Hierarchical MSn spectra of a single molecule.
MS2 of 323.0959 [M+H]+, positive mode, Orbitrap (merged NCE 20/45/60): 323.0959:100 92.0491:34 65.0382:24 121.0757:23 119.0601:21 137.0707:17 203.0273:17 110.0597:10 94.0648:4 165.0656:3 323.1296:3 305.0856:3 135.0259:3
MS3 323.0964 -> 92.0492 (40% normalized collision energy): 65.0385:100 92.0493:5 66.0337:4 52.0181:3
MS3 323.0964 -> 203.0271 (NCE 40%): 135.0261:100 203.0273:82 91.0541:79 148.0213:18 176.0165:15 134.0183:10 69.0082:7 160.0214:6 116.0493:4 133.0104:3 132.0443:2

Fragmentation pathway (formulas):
C17H15N4OS+ -(C7H8N2)-> C10H7N2OS+
1. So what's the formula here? C17H14N4OS
2. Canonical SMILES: O=C(Nc1nc(-c2ccccc2)cs1)c1cc(C2CC2)ncn1
3. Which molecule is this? 6-Cyclopropyl-N-(4-phenyl-1,3-thiazol-2-yl)pyrimidine-4-carboxamide
